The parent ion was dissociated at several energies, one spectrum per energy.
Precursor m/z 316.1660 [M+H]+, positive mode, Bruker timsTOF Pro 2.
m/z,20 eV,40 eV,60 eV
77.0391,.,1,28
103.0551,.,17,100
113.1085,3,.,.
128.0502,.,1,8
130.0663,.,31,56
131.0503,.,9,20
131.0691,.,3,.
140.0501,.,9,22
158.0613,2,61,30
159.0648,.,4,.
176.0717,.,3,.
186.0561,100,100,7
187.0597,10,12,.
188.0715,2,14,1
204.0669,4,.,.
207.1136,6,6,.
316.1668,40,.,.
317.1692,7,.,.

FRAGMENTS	188.0715 C11H10NO2+, 186.0561 C11H8NO2+, 158.0613 C10H8NO+, 140.0501 C10H6N+, 130.0663 C9H8N+, 77.0391 C6H5+
FORMULA	C17H21N3O3
SMILES	Cc1nc(-c2ccco2)ccc1C(=O)N1CCN(CCO)CC1
